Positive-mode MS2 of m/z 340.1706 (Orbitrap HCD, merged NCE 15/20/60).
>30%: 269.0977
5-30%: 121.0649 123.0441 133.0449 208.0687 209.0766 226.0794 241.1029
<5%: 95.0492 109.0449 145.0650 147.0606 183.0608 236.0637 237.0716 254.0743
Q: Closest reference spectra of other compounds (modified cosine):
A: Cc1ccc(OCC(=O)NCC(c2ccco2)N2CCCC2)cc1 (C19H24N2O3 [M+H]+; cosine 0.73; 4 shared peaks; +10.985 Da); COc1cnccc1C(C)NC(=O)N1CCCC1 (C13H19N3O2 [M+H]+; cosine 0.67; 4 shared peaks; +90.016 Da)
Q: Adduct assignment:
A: [M+H]+
Q: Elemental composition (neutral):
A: C21H22FNO2
Q: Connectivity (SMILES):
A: COc1ccc2c(c1)C(c1ccc(F)cc1)=C(CN1CCCC1)CO2
